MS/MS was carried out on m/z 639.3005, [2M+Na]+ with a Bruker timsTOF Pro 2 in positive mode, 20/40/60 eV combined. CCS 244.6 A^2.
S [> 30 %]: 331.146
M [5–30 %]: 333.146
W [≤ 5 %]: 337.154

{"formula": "C16H24N2O2S"}
